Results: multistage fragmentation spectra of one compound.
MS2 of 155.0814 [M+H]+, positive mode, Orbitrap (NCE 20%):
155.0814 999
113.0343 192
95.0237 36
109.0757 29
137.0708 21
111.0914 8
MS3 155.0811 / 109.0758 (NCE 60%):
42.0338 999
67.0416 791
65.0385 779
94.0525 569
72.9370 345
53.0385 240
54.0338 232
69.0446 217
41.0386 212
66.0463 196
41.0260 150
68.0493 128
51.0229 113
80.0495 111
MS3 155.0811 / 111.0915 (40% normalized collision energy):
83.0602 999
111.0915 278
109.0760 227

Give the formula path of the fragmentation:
C7H11N2O2+, minus CH2O2 gives C6H9N2+
C7H11N2O2+, minus CO2 gives C6H11N2+
formula: C7H10N2O2
smiles: CC(C)n1cnc(C(=O)O)c1
